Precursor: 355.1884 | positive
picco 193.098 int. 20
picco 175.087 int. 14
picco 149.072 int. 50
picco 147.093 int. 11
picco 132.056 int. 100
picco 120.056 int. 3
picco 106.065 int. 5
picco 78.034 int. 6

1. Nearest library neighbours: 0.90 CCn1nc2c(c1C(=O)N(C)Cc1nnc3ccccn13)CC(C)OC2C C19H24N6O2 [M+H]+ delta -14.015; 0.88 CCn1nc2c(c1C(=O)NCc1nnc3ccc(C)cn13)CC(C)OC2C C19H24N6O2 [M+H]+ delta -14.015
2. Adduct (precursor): [M+H]+
3. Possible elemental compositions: C18H22N6O2 (+2.0 ppm), C18H24F6 (+8.2 ppm), C16H32Cl2N2O2 (-8.4 ppm), C19H27FO5 (-8.8 ppm), C16H21F3N6 (+8.9 ppm); 51 CHNOPSFCl formulas within 10 ppm
4. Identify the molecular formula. C18H22N6O2
5. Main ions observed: 193.098 C10H13N2O2+, 149.072 C8H9N2O+, 132.056 C7H6N3+
6. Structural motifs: amide; pyridine; pyrazole
7. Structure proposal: CC1Cc2c(nn(C)c2C(=O)N(C)Cc2nnc3ccccn23)C(C)O1
8. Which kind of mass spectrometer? Bruker timsTOF Pro 2
9. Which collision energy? 40 eV
10. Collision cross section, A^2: 191.0
